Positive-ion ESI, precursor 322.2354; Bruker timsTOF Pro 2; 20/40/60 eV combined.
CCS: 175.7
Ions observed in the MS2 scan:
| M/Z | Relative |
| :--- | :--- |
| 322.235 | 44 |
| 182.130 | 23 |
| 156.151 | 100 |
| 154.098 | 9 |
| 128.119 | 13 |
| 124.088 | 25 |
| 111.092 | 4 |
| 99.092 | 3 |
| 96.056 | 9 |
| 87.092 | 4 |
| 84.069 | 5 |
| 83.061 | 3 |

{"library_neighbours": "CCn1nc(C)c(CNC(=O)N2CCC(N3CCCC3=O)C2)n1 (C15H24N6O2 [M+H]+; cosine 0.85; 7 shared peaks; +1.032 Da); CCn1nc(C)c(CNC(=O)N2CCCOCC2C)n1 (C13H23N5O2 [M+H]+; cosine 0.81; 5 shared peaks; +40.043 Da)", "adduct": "[M+H]+", "formula": "C15H27N7O", "fragments": "182.130 C9H16N3O+, 156.151 C8H18N3+, 154.098 C7H12N3O+, 128.119 C6H14N3+, 124.088 C6H10N3+", "smiles": "C1CN(C2CCN(C(=O)NCc3nn(CC)nc3C)C2)CCN1"}
